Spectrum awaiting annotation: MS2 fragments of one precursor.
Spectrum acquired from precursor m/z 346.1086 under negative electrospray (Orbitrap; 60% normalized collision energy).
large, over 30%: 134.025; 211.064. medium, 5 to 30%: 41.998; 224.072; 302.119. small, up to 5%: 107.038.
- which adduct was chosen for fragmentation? [M-H]-
- Identify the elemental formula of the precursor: C21H16NO4-
- What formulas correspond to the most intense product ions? 302.119 C20H16NO2-, 224.072 C14H10NO2-, 211.064 C13H9NO2-, 134.025 C7H4NO2-, 41.998 CNO-
- Note: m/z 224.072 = C14H10NO2-
- What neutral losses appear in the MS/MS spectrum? CO2 (carbon dioxide) to 302.119
- Telltale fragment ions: 41.998 = cyanate
- What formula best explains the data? C21H17NO4
- Groups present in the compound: carboxylic acid, amide, benzene ring
- Can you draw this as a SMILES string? Cc1ccc(Oc2ccc(NC(=O)c3ccccc3C(=O)O)cc2)cc1
